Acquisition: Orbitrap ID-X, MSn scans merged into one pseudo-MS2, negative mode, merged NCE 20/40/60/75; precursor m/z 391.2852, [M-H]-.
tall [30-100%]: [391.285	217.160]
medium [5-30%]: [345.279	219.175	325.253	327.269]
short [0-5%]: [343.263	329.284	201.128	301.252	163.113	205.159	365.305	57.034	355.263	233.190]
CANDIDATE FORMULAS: C24H40O4 (-0.5 ppm), C25H41FS (+3.0 ppm), C21H41FO5 (-3.4 ppm), C25H36N4 (-3.9 ppm); 10 CHNOPSFCl formulas within 5 ppm
FORMULA: C24H40O4
NEUTRAL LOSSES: CH2O2 (formic acid (or H2O + CO)) to 345.279
CLASS: Steroids and steroid derivatives
SMILES: CC(CCC(=O)O)C1CCC2C3C(O)CC4CCCCC4(C)C3CC(O)C12C
NAME: Isodeoxycholic acid
